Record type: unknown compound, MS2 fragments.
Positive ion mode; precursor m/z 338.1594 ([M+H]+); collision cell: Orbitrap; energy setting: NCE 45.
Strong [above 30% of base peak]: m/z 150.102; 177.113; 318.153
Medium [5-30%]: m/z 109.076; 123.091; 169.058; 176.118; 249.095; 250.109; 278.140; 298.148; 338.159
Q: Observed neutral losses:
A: FH (hydrogen fluoride) to 318.153
Q: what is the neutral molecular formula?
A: C16H18F3N5
Q: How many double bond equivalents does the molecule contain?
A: 9
Q: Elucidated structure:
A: Cc1ncnc(N2CCN(c3ccc(C(F)(F)F)nc3)CC2)c1C
